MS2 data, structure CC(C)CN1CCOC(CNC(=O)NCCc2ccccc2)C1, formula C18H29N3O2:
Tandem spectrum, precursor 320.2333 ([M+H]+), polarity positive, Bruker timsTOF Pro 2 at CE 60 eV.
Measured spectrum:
**MEDIUM** 79.054 / 88.076 / 156.139 / 70.066 / 130.124 / 86.060
**TALL** 105.071 / 98.061 / 74.061 / 100.076 / 103.055 / 77.039
